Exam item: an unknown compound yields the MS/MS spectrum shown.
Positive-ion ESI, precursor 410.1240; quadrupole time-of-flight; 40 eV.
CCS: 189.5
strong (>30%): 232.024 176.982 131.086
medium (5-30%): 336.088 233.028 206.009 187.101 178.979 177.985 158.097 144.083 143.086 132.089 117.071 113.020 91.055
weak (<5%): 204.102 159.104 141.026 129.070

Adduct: [M+H]+
Formula: C20H21F2NO4S
Smiles: C1CC(C(=O)OCC)(c2ccccc2)CCN1S(=O)(=O)c1ccc(F)c(F)c1
Name: ethyl 1-(3,4-difluorobenzenesulfonyl)-4-phenylpiperidine-4-carboxylate
